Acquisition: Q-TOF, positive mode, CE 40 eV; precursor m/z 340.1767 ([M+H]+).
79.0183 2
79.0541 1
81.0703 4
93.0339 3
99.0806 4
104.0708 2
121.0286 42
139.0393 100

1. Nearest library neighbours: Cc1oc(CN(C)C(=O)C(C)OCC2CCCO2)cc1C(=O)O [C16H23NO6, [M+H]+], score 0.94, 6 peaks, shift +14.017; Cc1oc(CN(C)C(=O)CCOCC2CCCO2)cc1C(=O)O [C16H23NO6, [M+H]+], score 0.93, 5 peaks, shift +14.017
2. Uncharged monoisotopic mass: 339.1682
3. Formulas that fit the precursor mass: C12H27Cl2N7 (-3.2 ppm), C13H21F4N5O (+3.5 ppm), C17H25NO6 (+3.6 ppm), C15H22FN5O3 (-3.7 ppm), C14H27ClFN3O3 (-9.1 ppm); 29 CHNOPSFCl formulas within 10 ppm
4. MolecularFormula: C17H25NO6
5. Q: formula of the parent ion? C17H26NO6+
6. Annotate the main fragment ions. 139.0393 C7H7O3+; 121.0286 C7H5O2+; 99.0806 C6H11O+
7. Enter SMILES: Cc1oc(CN(C)C(=O)C(C)OCC2CCCCO2)cc1C(=O)O
8. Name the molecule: 2-methyl-5-({N-methyl-2-[(oxan-2-yl)methoxy]propanamido}methyl)furan-3-carboxylic acid
